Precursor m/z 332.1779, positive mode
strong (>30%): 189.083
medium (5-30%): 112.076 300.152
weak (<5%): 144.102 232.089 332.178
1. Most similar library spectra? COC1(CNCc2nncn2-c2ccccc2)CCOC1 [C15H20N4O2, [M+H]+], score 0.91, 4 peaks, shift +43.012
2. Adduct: [M+H]+
3. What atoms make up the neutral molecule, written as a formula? C18H22FN3O2
4. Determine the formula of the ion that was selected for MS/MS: C18H23FN3O2+
5. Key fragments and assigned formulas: 300.152 C17H19FN3O+; 189.083 C11H10FN2+; 112.076 C6H10NO+
6. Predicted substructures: amide, methoxy, benzene ring, pyrazole, aryl fluoride
7. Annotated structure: n1cccn1-c1ccc(C(C)NC(=O)CC2(COC)CC2)cc1F
8. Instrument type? Bruker timsTOF Pro 2
9. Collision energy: 20 eV
10. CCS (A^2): 185.0
